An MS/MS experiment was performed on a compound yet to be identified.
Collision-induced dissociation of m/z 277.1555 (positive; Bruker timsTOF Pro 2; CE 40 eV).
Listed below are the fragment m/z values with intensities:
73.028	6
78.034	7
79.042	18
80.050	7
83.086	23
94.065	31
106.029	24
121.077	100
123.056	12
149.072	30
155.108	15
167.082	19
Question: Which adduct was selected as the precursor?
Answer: [M+H]+
Question: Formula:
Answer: C15H20N2O3
Question: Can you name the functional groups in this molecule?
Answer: ester; amide; pyridine
Question: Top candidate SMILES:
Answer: O=C(NCCOC(=O)C1CCCCC1)c1ccncc1
Question: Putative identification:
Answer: 2-[(pyridin-4-yl)formamido]ethyl cyclohexanecarboxylate
